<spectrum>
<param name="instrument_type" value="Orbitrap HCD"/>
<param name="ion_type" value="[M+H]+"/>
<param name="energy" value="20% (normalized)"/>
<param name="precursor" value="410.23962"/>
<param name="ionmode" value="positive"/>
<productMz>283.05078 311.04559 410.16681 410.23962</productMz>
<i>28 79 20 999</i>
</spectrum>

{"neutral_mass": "409.2325", "candidate_formulas": "C19H31N5O5 (-0.4 ppm), C19H39NO4S2 (+0.7 ppm), C22H36ClN3S (+1.2 ppm); 27 CHNOPSFCl formulas within 5 ppm", "formula": "C19H31N5O5", "smiles": "CCCN1CCC2(CC1)NC(=O)N(CC(=O)N1CCN(C(=O)OCC)CC1)C2=O"}
